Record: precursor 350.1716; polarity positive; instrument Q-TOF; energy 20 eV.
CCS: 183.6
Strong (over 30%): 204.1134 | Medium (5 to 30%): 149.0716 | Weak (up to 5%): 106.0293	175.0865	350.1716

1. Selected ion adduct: [M+H]+
2. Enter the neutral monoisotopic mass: 349.1651
3. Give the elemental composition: C18H19N7O
4. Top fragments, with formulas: 204.1134 C11H14N3O+; 149.0716 C8H9N2O+
5. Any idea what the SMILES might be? c1cncc(C(=O)N2CCN(Cc3nnnn3-c3ccccc3)CC2)c1
6. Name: 1-[(1-phenyl-1H-1,2,3,4-tetrazol-5-yl)methyl]-4-(pyridine-3-carbonyl)piperazine
